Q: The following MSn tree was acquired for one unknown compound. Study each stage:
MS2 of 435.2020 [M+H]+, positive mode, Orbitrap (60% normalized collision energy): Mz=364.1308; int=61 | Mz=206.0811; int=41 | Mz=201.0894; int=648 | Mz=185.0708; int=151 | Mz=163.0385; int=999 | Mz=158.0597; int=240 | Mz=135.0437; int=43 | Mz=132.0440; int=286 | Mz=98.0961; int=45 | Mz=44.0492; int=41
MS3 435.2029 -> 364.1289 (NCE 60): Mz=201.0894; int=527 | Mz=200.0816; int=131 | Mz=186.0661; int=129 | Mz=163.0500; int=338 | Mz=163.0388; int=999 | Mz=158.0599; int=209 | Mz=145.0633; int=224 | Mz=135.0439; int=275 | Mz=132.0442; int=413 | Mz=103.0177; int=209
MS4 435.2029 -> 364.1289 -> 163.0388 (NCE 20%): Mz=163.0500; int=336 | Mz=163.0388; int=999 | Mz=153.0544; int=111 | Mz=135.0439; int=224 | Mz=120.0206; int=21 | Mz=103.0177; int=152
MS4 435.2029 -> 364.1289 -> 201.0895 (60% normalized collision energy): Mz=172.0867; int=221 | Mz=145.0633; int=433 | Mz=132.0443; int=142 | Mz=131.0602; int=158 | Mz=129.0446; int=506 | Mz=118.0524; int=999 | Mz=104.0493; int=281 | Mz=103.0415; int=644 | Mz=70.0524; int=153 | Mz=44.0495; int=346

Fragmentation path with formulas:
C24H27N4O4+ -(C4H9N)-> C20H18N3O4+ -(C11H11N3O)-> C9H7O3+
C24H27N4O4+ -(C4H9N)-> C20H18N3O4+ -(C9H7O3)-> C11H11N3O+
{"formula": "C24H26N4O4", "smiles": "COC(=O)c1ccc(C(=O)NCc2nn(CCN3CCCC3)c(=O)c3ccccc23)cc1"}
